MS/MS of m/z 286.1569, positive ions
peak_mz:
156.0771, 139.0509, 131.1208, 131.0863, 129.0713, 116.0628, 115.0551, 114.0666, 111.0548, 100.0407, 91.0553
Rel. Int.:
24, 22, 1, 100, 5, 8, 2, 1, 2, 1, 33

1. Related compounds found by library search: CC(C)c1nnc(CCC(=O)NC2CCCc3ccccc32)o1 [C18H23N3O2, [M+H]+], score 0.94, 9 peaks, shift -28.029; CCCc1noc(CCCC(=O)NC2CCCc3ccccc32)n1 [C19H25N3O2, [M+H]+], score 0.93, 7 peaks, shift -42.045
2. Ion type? [M+H]+
3. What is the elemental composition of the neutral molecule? C16H19N3O2
4. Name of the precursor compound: 3-(5-methyl-1,3,4-oxadiazol-2-yl)-N-[(1R)-1,2,3,4-tetrahydronaphthalen-1-yl]propanamide
5. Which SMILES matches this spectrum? Cc1nnc(CCC(=O)NC2CCCc3ccccc32)o1
6. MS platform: Bruker timsTOF Pro 2
7. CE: stepped 20/40/60 eV
8. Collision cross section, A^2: 240.8
